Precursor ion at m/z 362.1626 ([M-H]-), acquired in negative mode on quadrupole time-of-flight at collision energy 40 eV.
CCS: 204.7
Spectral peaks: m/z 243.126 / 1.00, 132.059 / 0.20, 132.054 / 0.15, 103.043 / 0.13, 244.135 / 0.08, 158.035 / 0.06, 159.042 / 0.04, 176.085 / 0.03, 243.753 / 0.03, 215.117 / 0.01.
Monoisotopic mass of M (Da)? 363.1695. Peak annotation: 243.126 C13H15N4O-; 158.035 C8H4N3O-; 103.043 C7H5N-. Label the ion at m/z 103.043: C7H5N-. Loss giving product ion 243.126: C7H5NO. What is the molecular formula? C20H21N5O2. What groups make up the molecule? amide, urea, benzene ring, piperidine, pyrazole. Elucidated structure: c12cn[nH]c1ccc(NC(=O)C1CCN(C(=O)Nc3ccccc3)CC1)c2.
